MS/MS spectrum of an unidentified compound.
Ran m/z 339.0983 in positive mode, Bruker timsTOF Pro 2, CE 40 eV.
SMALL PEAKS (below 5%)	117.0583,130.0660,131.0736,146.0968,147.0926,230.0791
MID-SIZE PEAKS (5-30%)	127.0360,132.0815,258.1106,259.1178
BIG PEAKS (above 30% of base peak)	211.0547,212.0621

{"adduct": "[M+H]+", "formula": "C16H16F2N2O2S", "smiles": "NS(=O)(=O)c1ccc2c(c1)N(Cc1cc(F)cc(F)c1)CCC2"}
